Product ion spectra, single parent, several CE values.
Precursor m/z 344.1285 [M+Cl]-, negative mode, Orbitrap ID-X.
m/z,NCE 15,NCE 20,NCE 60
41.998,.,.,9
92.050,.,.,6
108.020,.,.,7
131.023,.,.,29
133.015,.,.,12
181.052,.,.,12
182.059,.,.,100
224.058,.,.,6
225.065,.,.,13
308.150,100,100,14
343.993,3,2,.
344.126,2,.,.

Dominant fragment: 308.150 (C17H18N5O-) at low energy, 182.059 (C10H6N4-) at high energy.
1. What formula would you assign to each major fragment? 308.150 C17H18N5O-; 225.065 C11H7N5O-; 182.059 C10H6N4-; 181.052 C10H5N4-; 133.015 C5HN4O-; 131.023 C5HN5-
2. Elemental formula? C17H19N5O
3. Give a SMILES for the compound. c1ccc(Oc2nc(NC3CCCCC3)c3[nH]cnc3n2)cc1
